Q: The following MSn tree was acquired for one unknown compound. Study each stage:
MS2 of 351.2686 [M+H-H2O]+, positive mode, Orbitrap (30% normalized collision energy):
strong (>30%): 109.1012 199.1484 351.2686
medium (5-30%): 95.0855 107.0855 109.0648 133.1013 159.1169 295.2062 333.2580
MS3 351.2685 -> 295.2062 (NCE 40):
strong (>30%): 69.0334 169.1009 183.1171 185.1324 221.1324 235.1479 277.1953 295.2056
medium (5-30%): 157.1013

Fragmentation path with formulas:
C25H35O+ -(C4H8)-> C21H27O+
FORMULA	C25H36O2
NP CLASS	Terpenoids; Sesterterpenoids; Ophiobolane sesterterpenoids
SMILES	CC(C)=CC=CC(C)C1CCC2(C)CC3C(C)=CC(=O)C3C(CO)=CCC12
NAME	(6a)-21,21-O-dihydroophiobolin G
REPORTED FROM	Aspergillus ustus, Aspergillus insuetus
